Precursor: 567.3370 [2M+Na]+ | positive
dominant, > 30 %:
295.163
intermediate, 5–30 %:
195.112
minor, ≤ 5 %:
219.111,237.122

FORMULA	C13H24N2O4
SMILES	CNC(=O)C1(COC)CCCN1C(=O)CC(C)(C)O
INSTRUMENT	Bruker timsTOF Pro 2
COLLISION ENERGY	20/40/60 eV combined
CCS	231.0
